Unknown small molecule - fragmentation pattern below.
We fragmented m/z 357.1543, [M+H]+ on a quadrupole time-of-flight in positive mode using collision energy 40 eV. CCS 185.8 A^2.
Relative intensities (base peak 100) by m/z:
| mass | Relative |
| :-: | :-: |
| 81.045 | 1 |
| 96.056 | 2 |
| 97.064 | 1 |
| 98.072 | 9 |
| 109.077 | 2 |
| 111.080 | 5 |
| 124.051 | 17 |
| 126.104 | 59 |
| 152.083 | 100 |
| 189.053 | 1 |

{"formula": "C16H19F3N4O2", "groups": "methoxy; urea; benzene ring; pyrazole; aryl fluoride", "smiles": "CCc1cc(NC(=O)NC(c2ccc(OC)c(F)c2)C(F)F)n(C)n1"}
